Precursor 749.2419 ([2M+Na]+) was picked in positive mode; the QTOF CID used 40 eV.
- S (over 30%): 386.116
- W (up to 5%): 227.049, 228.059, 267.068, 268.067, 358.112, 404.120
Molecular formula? C18H17N7S
What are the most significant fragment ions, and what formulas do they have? 386.116 C18H17N7NaS+
What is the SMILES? Cc1ccccc1-c1nnc(SCc2nnnn2-c2ccccc2)n1C
What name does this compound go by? 5-({[4-methyl-5-(2-methylphenyl)-4H-1,2,4-triazol-3-yl]sulfanyl}methyl)-1-phenyl-1H-1,2,3,4-tetrazole
